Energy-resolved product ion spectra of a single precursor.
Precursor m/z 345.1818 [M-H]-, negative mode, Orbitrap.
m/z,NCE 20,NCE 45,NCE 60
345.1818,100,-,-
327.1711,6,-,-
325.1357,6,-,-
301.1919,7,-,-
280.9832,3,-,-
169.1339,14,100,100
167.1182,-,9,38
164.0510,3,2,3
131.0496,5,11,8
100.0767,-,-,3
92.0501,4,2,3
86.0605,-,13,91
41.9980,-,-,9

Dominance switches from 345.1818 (C19H25N2O4-) to 169.1339 (C9H17N2O-) across the collision energy range.
Formula	C19H26N2O4
Smiles	CC(C)C(=O)NC1CCCN(C(=O)CCc2ccccc2C(=O)O)C1
